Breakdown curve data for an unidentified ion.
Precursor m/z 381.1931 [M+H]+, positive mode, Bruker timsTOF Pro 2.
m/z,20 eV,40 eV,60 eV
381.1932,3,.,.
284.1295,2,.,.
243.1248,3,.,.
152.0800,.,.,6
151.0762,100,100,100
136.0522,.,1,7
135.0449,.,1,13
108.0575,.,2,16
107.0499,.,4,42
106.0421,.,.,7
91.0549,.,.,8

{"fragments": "151.0762 C9H11O2+, 135.0449 C8H7O2+, 108.0575 C5H6N3+, 107.0499 C7H7O+", "formula": "C21H24N4O3", "smiles": "COc1ccc(Cn2ncc(C)c2NC(=O)c2cccn2C2CC2)cc1OC", "name": "1-cyclopropyl-N-{1-[(3,4-dimethoxyphenyl)methyl]-4-methyl-1H-pyrazol-5-yl}-1H-pyrrole-2-carboxamide"}
